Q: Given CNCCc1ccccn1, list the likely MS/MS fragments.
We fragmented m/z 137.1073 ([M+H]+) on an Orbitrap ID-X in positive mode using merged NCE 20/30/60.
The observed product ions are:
strong (>30%): 44.0493 [C2H6N+] 94.0648 [C6H8N+]
medium (5-30%): 106.0648 [C7H8N+] 137.1071 [C8H13N2+]
weak (<5%): 53.0383 78.0335 [C5H4N+]
